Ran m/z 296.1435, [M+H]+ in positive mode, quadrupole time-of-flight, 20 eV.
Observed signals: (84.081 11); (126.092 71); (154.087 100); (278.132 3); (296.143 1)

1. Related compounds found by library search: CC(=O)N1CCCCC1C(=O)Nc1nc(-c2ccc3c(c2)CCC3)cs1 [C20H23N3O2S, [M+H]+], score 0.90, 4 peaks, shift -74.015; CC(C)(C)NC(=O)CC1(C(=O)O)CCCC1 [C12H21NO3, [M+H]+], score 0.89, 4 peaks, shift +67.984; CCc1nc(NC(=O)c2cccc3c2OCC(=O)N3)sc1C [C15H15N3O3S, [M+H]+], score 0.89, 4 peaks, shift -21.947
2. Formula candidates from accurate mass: C14H21N3O2S (+2.6 ppm), C12H23FNO4P (+4.6 ppm), C10H21N3O7 (-5.8 ppm); 22 CHNOPSFCl formulas within 10 ppm
3. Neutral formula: C14H21N3O2S
4. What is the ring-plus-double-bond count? 6
5. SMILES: C1CCCN(C(C)=O)C1C(=O)NCc1ncc(CC)s1
6. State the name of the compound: 1-acetyl-N-[(5-ethyl-1,3-thiazol-2-yl)methyl]piperidine-2-carboxamide
